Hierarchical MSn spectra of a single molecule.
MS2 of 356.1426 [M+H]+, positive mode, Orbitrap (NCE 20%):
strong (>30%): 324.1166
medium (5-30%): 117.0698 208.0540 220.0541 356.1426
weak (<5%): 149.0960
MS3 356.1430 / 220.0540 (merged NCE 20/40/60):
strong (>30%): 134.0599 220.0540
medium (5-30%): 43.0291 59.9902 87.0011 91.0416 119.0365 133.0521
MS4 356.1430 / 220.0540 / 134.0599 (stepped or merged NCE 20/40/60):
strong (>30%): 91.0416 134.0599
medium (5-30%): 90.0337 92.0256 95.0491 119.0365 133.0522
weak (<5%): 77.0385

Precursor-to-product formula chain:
C19H22N3O2S+, minus C9H12O gives C10H10N3OS+
Write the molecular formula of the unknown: C19H21N3O2S
Annotation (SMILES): COc1ccc(-c2nc(SCC(Cc3ccccc3)OC)n[nH]2)cc1
